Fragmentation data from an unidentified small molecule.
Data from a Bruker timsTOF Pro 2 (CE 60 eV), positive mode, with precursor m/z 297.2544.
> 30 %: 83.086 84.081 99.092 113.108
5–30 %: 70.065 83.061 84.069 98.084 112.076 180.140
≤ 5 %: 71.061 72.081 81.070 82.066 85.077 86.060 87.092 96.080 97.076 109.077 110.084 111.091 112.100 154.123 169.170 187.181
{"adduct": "[M+H]+", "formula": "C17H32N2O2", "groups": "amide; alcohol; tertiary amine; piperazine", "smiles": "CC(C)(C)C(O)CN1CCN(C(=O)CC2CCCC2)CC1"}
